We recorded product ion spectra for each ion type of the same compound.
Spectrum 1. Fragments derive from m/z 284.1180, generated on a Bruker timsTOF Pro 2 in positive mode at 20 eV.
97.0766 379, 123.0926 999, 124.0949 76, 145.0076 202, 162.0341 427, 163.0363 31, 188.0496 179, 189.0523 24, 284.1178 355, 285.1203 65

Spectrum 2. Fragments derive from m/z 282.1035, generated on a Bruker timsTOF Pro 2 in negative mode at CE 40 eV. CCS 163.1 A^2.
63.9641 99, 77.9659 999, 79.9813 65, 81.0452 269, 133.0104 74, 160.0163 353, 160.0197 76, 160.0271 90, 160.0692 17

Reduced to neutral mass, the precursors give 283.1107 from 284.1180 as [M+H]+; 283.1108 from 282.1035 as [M-H]-.
Q: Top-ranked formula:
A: C11H17N5O2S
Q: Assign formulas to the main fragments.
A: from the [M+H]+ precursor, 188.0496 C6H10N3O2S+, 162.0341 C4H8N3O2S+, 145.0076 C4H5N2O2S+, 123.0926 C7H11N2+, 97.0766 C5H9N2+
Q: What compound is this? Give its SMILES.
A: Cc1c(C(C)NS(=O)(=O)c2cnn(C)c2)cnn1C
